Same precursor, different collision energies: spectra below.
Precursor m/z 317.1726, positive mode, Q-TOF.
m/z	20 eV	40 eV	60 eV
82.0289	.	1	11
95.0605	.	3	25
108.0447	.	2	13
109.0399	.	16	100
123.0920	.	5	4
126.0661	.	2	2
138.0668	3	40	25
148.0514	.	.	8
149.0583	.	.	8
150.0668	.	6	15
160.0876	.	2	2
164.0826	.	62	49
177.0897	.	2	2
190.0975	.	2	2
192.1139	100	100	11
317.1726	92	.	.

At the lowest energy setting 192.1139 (C10H14N3O+) is the base peak; at the highest, 109.0399 (C5H5N2O+) is.
Note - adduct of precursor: [M+H]+. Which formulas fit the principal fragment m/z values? 192.1139 C10H14N3O+, 164.0826 C8H10N3O+, 150.0668 C7H8N3O+, 138.0668 C6H8N3O+, 109.0399 C5H5N2O+, 95.0605 C5H7N2+. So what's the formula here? C15H20N6O2. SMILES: c1cc(C(=O)NC)nn1C1CCCN(c2nccc(OC)n2)C1.
